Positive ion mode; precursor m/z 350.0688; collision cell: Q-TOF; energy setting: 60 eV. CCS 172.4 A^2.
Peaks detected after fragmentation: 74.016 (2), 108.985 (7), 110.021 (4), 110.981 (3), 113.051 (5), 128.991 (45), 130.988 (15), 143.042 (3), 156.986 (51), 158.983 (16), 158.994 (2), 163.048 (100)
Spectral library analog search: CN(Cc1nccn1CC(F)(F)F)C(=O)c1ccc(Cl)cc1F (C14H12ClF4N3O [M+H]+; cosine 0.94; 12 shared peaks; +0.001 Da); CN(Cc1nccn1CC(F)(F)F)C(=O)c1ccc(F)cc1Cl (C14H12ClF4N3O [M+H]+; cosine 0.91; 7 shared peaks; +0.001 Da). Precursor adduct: [M+H]+. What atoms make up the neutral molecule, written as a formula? C14H12ClF4N3O. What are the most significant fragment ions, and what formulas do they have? 163.048 C6H6F3N2+, 156.986 C7H3ClFO+, 128.991 C6H3ClF+, 113.051 C5H6FN2+. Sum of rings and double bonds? 8. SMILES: CN(Cc1nccn1CC(F)(F)F)C(=O)c1cc(Cl)ccc1F. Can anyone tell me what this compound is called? 5-chloro-2-fluoro-N-methyl-N-{[1-(2,2,2-trifluoroethyl)-1H-imidazol-2-yl]methyl}benzamide.
